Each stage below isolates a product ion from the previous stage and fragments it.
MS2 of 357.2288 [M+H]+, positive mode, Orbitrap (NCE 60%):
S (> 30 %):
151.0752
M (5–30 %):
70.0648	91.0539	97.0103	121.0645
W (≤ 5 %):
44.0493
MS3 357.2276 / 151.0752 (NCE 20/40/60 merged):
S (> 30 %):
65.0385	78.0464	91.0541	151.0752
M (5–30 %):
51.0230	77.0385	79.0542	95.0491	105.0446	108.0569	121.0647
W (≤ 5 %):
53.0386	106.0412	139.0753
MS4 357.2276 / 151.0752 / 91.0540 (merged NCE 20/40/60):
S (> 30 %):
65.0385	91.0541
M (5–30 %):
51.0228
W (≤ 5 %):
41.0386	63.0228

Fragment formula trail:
C20H29N4O2+, minus C11H18N4 gives C9H11O2+, minus C2H4O2 gives C7H7+
{"formula": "C20H28N4O2", "smiles": "O(C)c1cc(CN2CCCC(N(C)c3ncc(C)cn3)C2)cc(OC)c1"}
